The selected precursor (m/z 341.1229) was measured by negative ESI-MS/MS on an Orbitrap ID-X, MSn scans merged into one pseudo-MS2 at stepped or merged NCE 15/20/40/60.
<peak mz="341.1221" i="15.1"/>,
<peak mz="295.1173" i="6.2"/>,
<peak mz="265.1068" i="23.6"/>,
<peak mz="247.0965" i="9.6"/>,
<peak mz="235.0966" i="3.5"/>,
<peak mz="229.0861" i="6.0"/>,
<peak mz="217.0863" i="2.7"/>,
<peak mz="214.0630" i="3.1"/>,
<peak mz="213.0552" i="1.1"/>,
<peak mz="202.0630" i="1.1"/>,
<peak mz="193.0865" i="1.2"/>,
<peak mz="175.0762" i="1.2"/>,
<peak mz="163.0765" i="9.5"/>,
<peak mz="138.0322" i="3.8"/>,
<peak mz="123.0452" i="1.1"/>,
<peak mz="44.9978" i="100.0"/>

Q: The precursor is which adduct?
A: [M+HCOO]-
Q: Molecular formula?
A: C15H20O6
Q: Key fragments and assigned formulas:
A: 295.1173 C15H19O6-, 265.1068 C14H17O5-, 247.0965 C14H15O4-, 235.0966 C13H15O4-, 229.0861 C14H13O3-, 214.0630 C13H10O3-, 163.0765 C10H11O2-, 138.0322 C7H6O3-
Q: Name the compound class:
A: Prenol lipids / Sesquiterpenoids
Q: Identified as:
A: Deoxynivalenol
Q: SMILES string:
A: CC1=CC2OC3C(O)CC(C)(C34CO4)C2(CO)C(O)C1=O
Q: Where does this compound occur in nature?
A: Gibberella zeae, Fusarium culmorum, Fusarium roseum
